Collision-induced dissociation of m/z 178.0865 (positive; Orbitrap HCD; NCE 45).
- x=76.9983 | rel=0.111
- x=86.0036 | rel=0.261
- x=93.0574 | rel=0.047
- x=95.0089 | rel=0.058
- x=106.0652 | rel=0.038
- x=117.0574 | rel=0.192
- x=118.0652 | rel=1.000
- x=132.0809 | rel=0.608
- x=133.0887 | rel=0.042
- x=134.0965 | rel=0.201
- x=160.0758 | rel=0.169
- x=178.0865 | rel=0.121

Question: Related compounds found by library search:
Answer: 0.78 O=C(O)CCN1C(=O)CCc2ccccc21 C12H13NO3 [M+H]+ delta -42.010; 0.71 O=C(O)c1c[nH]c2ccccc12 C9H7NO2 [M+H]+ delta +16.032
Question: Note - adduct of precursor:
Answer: [M+H]+
Question: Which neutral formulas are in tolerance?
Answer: C10H11NO2 (+1.4 ppm)
Question: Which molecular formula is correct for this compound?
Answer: C10H11NO2
Question: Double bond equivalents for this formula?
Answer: 6
Question: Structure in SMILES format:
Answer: Cc1ccncc1C1CC1C(=O)O
